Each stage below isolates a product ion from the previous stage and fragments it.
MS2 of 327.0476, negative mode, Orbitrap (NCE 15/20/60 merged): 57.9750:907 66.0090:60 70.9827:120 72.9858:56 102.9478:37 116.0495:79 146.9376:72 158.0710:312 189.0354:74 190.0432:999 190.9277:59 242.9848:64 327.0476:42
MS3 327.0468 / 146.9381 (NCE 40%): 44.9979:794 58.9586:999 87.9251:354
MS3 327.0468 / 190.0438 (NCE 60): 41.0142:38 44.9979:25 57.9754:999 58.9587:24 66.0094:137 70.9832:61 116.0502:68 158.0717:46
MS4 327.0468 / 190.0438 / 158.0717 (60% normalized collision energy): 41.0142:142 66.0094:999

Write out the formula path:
C16H12ClN4S-, minus C7H4ClN gives C9H8N3S-, minus S gives C9H8N3-
adduct	[M-H]-
formula	C16H13ClN4S
smiles	Clc1ccccc1C1Nn2c(Cc3ccccc3)nnc2S1
name	3-benzyl-6-(2-chlorophenyl)-5,6-dihydro[1,2,4]triazolo[3,4-b][1,3,4]thiadiazole
